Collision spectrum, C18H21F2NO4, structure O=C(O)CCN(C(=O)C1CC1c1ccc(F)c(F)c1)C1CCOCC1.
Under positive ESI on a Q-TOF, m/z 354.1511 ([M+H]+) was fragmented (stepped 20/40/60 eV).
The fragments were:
Product m/z Int.
114.092     14
127.036     20
133.046     37
153.052     46
163.036     52
174.113     72
181.047     100
336.141     17
CCS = 182.1
